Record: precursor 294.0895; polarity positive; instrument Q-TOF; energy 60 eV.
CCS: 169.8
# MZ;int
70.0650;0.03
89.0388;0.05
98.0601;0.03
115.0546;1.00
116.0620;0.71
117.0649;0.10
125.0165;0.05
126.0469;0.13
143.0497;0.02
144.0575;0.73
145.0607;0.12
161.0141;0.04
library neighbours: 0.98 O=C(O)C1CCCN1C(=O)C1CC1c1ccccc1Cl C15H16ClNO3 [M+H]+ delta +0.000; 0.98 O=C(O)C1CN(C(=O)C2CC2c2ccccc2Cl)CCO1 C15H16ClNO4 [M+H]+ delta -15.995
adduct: [M+H]+
candidate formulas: C15H16ClNO3 (+1.2 ppm), C14H16NO4P (+1.8 ppm), C13H15N3O3S (-4.1 ppm); 41 CHNOPSFCl formulas within 10 ppm
formula: C15H16ClNO3
fragments: 126.0469 C10H6+, 125.0165 C7H6Cl+, 116.0620 C9H8+, 115.0546 C9H7+, 89.0388 C7H5+
diagnostic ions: 125.0165 = chlorobenzyl, 70.0650 = pyrrolinium (proline/pyrrolidine immonium)
rdbe: 8
smiles: O=C(O)C1CCN(C(=O)C2CC2c2cccc(Cl)c2)C1
